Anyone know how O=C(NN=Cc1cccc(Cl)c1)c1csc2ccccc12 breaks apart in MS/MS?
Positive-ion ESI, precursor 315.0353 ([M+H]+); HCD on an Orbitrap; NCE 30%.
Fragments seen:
125.015 → 21
129.010 → 47
135.026 → 548
138.011 → 855
139.006 → 55
140.026 → 21
160.022 → 270
161.006 → 999
181.016 → 499
297.024 → 21
315.036 → 220
